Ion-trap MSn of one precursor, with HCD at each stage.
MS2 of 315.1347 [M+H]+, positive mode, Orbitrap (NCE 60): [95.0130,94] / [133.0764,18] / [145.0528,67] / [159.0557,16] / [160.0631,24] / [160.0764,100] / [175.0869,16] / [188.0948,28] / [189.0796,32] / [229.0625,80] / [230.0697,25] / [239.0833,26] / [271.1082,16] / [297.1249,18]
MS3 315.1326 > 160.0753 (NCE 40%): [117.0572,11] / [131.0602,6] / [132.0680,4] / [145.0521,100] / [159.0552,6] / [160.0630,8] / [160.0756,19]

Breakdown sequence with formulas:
C17H19N2O4+ -(C7H9NO3)-> C10H10NO+
FORMULA: C17H18N2O4
SMILES: COc1ccc(NC(=O)c2ccco2)cc1N1CCCCC1=O
